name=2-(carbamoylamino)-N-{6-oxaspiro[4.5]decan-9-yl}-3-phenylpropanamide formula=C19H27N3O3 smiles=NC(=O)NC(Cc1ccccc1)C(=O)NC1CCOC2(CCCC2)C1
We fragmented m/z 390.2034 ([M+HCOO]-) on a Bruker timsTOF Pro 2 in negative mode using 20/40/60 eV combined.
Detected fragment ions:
strong (>30%): 209.130 [C11H17N2O2-] 284.167 [C18H22NO2-] 301.193 [C18H25N2O2-] 344.199 [C19H26N3O3-]
weak (<5%): 91.055 [C7H7-] 390.204
Collision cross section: 196.1
